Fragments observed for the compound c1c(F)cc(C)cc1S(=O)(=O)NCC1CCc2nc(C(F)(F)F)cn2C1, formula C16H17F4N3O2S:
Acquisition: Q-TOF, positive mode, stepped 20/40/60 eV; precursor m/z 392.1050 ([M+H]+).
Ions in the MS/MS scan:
strong (>30%): 392.1057 [C16H18F4N3O2S+]
medium (5-30%): 109.0450 [C7H6F+] 150.0406 173.0074 [C7H6FO2S+] 183.0737 189.0641 203.0797 372.0994 [C16H17F3N3O2S+]
